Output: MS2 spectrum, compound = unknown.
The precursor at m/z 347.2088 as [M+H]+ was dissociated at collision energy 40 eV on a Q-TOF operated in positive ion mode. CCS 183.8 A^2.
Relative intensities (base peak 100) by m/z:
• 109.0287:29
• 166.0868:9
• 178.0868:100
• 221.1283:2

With [M+H]+ as the ion type, we get M = 347.2088 - 1.0073 = 346.2015.
Candidates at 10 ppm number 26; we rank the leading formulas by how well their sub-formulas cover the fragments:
C11H26N10OS +1.0 ppm, 100%
C18H26N4O3 +3.0 ppm, 100%
C13H27ClN8O +5.5 ppm, 100%
C12H27N8O2P +6.0 ppm, 100%
Rather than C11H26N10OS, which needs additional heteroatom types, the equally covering C18H26N4O3 is selected (+3.0 ppm, RDBE 8).
Assigned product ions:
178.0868 C10H12NO2+, loss of C8H15N3O
166.0868 C9H12NO2+, loss of C9H15N3O
109.0287 C6H5O2+, loss of C12H22N4O
Matched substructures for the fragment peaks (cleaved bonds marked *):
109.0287 *C(=O)c1occc1C
We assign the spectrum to 1-[(5-tert-butyl-1,2,4-oxadiazol-3-yl)methyl]-4-(3-methylfuran-2-carbonyl)-1,4-diazepane, formula C18H26N4O3, SMILES Cc1ccoc1C(=O)N1CCCN(Cc2noc(C(C)(C)C)n2)CC1.
